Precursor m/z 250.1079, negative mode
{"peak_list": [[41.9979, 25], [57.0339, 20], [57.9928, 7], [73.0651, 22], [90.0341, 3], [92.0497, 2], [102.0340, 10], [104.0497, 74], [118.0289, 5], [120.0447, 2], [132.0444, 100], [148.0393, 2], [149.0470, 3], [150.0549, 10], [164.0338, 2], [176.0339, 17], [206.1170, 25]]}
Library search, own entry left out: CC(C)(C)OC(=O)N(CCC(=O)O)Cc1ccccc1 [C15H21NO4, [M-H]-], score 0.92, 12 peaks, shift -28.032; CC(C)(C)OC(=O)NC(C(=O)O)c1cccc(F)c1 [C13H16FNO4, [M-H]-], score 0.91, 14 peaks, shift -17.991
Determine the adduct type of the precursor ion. [M-H]-
Formula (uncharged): C13H17NO4
Annotated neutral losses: CO2 (carbon dioxide) to 206.1170
Proposed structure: OC(=O)C(NC(=O)OC(C)(C)C)c1ccccc1
Annotated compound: Boc-Phg-OH
Instrument: Orbitrap ID-X
Collision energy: NCE 15/20/60 merged
